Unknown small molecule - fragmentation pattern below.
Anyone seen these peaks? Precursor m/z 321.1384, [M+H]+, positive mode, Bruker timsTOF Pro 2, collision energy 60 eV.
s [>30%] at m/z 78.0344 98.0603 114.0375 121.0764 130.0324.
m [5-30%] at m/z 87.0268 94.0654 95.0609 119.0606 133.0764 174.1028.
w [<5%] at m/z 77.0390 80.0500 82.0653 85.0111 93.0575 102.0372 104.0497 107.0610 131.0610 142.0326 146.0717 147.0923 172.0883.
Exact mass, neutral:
320.1307
The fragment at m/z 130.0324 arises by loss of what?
C10H13N3O
Molecular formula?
C15H20N4O2S
Give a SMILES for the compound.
Cc1sc(=O)n(CCC(=O)NCCNc2ccccn2)c1C
